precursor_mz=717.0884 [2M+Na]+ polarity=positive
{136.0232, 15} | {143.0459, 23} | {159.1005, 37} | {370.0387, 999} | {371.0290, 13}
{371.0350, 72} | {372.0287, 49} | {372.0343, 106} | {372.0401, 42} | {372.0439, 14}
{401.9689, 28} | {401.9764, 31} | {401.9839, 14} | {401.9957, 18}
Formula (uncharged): C13H17NO6S2
Structural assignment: COC(=O)c1cccc(S(=O)(=O)NCC2CCS(=O)(=O)C2)c1
Which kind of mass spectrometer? Bruker timsTOF Pro 2
Which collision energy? 60 eV
CCS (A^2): 244.7
